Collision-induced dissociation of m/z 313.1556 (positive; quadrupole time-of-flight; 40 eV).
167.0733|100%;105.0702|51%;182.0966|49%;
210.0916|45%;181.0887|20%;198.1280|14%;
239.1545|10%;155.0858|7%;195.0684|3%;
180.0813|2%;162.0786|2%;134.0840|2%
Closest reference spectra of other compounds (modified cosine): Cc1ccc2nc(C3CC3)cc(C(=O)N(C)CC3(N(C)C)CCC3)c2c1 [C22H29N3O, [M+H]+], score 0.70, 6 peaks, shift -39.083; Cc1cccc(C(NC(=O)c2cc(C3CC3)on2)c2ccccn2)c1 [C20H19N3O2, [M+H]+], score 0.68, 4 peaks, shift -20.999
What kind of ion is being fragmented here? [M+H]+
Assigned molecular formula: C18H20N2O3
Which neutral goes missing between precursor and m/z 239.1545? C2H2O3
Proposed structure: Cc1ccccc1CC(C)N(C)C(=O)c1ccnc(C(=O)O)c1
Which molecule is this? 4-{methyl[1-(2-methylphenyl)propan-2-yl]carbamoyl}pyridine-2-carboxylic acid
